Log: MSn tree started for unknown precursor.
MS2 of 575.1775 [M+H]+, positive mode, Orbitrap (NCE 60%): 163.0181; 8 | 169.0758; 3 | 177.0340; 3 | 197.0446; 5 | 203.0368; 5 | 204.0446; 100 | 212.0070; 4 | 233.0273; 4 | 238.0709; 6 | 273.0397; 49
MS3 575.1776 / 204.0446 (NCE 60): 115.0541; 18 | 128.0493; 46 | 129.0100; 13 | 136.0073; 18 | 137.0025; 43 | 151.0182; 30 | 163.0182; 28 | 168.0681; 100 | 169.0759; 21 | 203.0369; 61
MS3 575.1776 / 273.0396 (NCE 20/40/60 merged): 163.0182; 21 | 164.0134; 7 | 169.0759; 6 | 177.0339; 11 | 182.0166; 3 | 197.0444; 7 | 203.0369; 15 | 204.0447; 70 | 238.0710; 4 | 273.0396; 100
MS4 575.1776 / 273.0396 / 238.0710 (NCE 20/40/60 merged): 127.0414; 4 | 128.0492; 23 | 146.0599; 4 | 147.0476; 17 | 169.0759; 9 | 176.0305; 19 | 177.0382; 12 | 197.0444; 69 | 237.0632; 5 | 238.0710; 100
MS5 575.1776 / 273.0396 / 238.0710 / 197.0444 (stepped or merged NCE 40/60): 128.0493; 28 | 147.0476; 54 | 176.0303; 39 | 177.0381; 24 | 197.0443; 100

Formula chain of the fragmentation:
C27H27ClF3N6O3+, minus C15H18N4O3 gives C12H9ClF3N2+, minus Cl gives C12H9F3N2+, minus C2H3N gives C10H6F3N+
FORMULA: C27H26ClF3N6O3
NAME: Telotristat ethyl
SMILES: c1cc(C(Oc2cc(-c3ccc(CC(N)C(=O)OCC)cc3)nc(N)n2)C(F)(F)F)c(-n2ccc(C)n2)cc1Cl
